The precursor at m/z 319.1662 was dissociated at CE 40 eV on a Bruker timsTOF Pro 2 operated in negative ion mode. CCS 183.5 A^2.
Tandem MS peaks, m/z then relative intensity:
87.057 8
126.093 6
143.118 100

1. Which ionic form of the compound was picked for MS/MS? [M-H]-
2. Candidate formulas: C17H24N2O4 (-0.4 ppm), C10H24N8O2S (-2.6 ppm), C18H20N6 (-4.6 ppm), C15H29O5P (-5.6 ppm), C16H27F2O2P (+5.6 ppm); 27 CHNOPSFCl formulas within 10 ppm
3. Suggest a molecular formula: C17H24N2O4
4. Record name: 4-(2-{[1-(tert-butylcarbamoyl)ethyl]carbamoyl}ethyl)benzoic acid
5. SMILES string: CC(NC(=O)CCc1ccc(C(=O)O)cc1)C(=O)NC(C)(C)C
